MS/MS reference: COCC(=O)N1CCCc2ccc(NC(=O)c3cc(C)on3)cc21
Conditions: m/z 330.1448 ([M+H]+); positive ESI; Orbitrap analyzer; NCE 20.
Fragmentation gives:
330.1447:290[C17H20N3O4+] 298.1187:141[C16H16N3O3+] 270.1236:999[C15H16N3O2+] 256.1080:42[C14H14N3O2+] 252.1129:83[C15H14N3O+] 242.0922:41[C13H12N3O2+] 228.1130:232[C13H14N3O+] 215.0813:54[C12H11N2O2+]
